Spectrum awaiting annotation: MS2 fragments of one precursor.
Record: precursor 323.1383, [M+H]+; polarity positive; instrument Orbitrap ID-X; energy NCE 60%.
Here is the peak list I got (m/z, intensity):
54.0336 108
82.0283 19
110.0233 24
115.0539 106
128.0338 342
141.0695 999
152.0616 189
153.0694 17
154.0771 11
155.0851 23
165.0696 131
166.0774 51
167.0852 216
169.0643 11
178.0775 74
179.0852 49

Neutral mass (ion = [M+H]+): 323.1383 - 1.0073 = 322.1310 Da.
Entry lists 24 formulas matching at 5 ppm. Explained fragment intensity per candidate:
C9H16F2N8O3 -1.0 ppm, 92%
C17H20F2N2S -1.6 ppm, 98%
C19H18N2O3 -2.2 ppm, 100%
C10H20FN6O3P -2.6 ppm, 96%
C19H18N2O3 explains m/z 110.0233 as C5H4NO2+, a fragment for which C17H20F2N2S has no subformula.
Fragment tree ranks C19H18N2O3 first (-2.2 ppm, RDBE 12).
Interpretation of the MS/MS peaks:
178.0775 C14H10+, loss of C5H9N2O3
167.0852 C13H11+, loss of C6H8N2O3
166.0774 C13H10+, loss of C6H9N2O3
165.0696 C13H9+, loss of C6H10N2O3
152.0616 C12H8+, loss of C7H11N2O3
141.0695 C11H9+, loss of C8H10N2O3
54.0336 C3H4N+, loss of C16H15NO3
Bond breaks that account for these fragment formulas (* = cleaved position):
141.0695 *Cc1cccc2ccccc12
54.0336 *C1CN(*)C1
Verdict: Cc1nc(C(=O)N2CC(OCc3cccc4ccccc34)C2)co1 (formula C19H18N2O3).
